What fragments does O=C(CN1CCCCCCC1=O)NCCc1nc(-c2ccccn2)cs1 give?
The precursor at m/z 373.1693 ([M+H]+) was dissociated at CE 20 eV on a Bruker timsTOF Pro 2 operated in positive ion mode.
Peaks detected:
msms:
- {mz: 140.108, int: 164}
- {mz: 168.103, int: 999}
- {mz: 189.049, int: 42}
- {mz: 206.076, int: 52}
- {mz: 373.169, int: 842}
